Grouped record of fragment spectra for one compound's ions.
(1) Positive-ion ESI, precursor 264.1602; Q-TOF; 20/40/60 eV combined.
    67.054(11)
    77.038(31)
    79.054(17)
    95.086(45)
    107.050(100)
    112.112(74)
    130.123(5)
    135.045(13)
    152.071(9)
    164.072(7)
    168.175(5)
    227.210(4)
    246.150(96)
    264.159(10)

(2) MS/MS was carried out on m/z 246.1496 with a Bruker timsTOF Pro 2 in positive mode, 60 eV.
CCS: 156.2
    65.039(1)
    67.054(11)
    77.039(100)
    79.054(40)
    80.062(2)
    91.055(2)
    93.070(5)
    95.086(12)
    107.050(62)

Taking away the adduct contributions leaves 263.1529 from 264.1602 as [M+H]+, 263.1529 from 246.1496 as [M+H-H2O]+.
FORMULA	C15H21NO3
FRAGMENTS	from the [M+H-H2O]+ precursor, 107.050 C7H7O+; 95.086 C7H11+; 79.054 C6H7+; 77.039 C6H5+; 67.054 C5H7+
SMILES	O=C(Cc1ccccc1O)NCC1CCCCC1O
